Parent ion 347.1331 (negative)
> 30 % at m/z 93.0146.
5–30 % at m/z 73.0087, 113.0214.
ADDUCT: [M-H]-
FORMULA: C17H18F2N4O2
FRAGMENTS: 113.0214 C6H3F2-; 93.0146 C6H2F-; 73.0087 C6H-
SMILES: c1cnn(C)c1C1C(NC(=O)c2c(F)cccc2F)CCC(=O)N1C
INSTRUMENT: Bruker timsTOF Pro 2
COLLISION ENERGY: 60 eV
CCS: 179.1
